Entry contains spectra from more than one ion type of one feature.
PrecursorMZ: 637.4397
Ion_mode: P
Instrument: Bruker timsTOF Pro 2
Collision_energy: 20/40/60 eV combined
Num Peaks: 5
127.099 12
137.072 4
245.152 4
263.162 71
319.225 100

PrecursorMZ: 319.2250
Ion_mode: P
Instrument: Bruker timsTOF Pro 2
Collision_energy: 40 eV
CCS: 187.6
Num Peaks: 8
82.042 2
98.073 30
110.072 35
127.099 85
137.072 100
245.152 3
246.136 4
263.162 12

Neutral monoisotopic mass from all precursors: 318.2162 from 637.4397 as [2M+H]+, 318.2177 from 319.2250 as [M+H]+.
Composition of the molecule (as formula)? C16H26N6O. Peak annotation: from the [M+H]+ precursor, 263.162 C12H19N6O+; 137.072 C7H9N2O+; 127.099 C5H11N4+; 110.072 C5H8N3+; 98.073 C4H8N3+. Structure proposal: C(C)(C)(C)n1nc(C(=O)NCc2nncn2CC)cc1C(C)C.
